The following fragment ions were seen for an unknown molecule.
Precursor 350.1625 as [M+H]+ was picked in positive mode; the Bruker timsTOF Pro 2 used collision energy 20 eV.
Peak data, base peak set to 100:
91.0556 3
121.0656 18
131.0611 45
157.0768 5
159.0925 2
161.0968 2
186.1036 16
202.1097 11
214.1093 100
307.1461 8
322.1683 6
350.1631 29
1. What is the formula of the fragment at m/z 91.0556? C7H7+
2. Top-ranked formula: C19H19N5O2
3. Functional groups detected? amide, benzene ring
4. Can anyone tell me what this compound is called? N-[2-(1-cyclopropyl-1H-1,2,3,4-tetrazol-5-yl)phenyl]-2-(2-methylphenoxy)acetamide
5. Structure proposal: c1cccc(C)c1OCC(=O)Nc1ccccc1-c1nnnn1C1CC1
